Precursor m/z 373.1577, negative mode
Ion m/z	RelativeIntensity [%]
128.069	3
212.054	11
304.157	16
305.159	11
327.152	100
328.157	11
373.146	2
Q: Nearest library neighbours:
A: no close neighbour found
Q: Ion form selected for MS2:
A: [M+HCOO]-
Q: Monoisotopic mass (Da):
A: 328.1598
Q: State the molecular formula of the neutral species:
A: C16H22F2N2O3
Q: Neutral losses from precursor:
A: CH2O2 (formic acid from the adduct) to 327.152
Q: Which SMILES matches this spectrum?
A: FC(F)COc1cccc(CNC(=O)N2CC(C)OC(C)C2)c1
Q: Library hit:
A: N-{[3-(2,2-difluoroethoxy)phenyl]methyl}-2,6-dimethylmorpholine-4-carboxamide
Q: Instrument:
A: Bruker timsTOF Pro 2
Q: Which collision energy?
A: 20 eV
Q: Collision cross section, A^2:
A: 185.5
